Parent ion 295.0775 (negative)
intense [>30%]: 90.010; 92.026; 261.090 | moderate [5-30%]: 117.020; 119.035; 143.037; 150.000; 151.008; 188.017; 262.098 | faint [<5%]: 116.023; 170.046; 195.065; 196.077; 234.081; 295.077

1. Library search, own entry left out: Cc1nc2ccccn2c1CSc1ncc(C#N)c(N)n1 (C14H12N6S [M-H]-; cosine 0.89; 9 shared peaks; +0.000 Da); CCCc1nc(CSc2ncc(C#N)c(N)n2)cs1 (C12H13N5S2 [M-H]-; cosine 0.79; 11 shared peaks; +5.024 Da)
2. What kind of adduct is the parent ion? [M-H]-
3. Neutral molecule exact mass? 296.0844
4. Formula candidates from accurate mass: C10H14F6O3 (+0.2 ppm), C15H18Cl2N2 (+0.2 ppm), C12H21ClO4S (-0.4 ppm), C9H15F2N4O3P (-0.7 ppm), C14H12N6S (+1.2 ppm); 46 CHNOPSFCl formulas within 10 ppm
5. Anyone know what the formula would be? C14H12N6S
6. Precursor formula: C14H11N6S-
7. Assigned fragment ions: 151.008 C5H3N4S-; 150.000 C5H2N4S-; 119.035 C5H3N4-; 117.020 C5HN4-; 92.026 C4H2N3-; 90.010 C4N3-
8. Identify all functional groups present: nitrile, thioether, pyridine, imidazole, pyrimidine
9. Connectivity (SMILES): Cc1ccc2nc(CSc3ncc(C#N)c(N)n3)cn2c1
10. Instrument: Bruker timsTOF Pro 2
11. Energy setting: 40 eV
12. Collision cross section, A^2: 173.4
